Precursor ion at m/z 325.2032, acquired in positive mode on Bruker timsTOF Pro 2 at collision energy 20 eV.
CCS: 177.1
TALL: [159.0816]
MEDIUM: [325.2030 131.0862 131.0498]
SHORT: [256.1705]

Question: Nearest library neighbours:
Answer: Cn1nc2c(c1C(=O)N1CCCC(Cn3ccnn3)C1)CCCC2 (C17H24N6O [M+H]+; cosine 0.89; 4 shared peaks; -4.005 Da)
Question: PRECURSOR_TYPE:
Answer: [M+H]+
Question: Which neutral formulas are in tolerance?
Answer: C19H24N4O (+2.8 ppm), C12H21FN10 (+7.6 ppm), C16H28N4OS (-7.6 ppm), C16H30F2O2S (+7.6 ppm), C13H29ClN4O3 (+9.6 ppm); 23 CHNOPSFCl formulas within 10 ppm
Question: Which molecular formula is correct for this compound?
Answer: C19H24N4O
Question: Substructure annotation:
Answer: amide, benzene ring, piperidine
Question: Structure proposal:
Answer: O=C(c1ccccc1C1CCC1)N1CCCC(Cn2cncn2)C1
Question: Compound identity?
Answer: 1-(2-cyclobutylbenzoyl)-3-[(1H-1,2,4-triazol-1-yl)methyl]piperidine
